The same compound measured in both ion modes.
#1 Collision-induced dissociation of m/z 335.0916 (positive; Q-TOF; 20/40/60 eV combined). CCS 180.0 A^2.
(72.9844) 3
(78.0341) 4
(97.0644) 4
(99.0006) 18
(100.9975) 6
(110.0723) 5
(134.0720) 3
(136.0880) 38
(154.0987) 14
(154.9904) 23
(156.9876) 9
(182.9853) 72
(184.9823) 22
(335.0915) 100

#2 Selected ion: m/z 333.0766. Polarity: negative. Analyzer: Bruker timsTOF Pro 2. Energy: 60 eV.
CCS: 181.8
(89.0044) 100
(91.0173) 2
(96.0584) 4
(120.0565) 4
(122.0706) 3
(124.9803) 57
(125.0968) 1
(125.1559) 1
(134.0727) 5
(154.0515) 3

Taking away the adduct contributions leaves 334.0843 from 335.0916 as [M+H]+, 334.0839 from 333.0766 as [M-H]-.
FORMULA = C15H15ClN4O3
FRAGMENTS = from the [M-H]- precursor, 134.0727 C7H8N3-, 124.9803 C6H2ClO-, 120.0565 C6H6N3-, 96.0584 C4H6N3-, 89.0044 C6HO-
SMILES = Cc1nc2n(n1)CC(NC(=O)c1cc(Cl)c3c(c1)OCO3)CC2
